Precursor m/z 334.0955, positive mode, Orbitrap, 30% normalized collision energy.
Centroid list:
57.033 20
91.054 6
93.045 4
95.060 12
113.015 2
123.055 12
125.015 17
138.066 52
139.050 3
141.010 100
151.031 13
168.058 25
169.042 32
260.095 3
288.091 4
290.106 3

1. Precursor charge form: [M+H]+
2. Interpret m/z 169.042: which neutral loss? C7H7N3O2
3. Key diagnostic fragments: 125.015 = chlorobenzyl
4. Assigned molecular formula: C16H16ClN3O3
5. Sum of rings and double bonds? 10
6. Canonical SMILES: OC(=O)C(CC)(NC(=O)c1ccnc(C)n1)c1ccc(Cl)cc1
